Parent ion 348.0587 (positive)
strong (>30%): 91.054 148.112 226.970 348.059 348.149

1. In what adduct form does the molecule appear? [M+H]+
2. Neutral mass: 347.0521
3. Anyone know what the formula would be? C17H18BrNO2
4. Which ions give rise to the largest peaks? 226.970 C9H8BrO2+, 148.112 C10H14N+, 91.054 C7H7+
5. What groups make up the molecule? ester; tertiary amine; benzene ring; aryl bromide
6. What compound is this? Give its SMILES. CN(CCOC(=O)c1cccc(Br)c1)Cc1ccccc1
7. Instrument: Orbitrap ID-X
8. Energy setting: NCE 20%
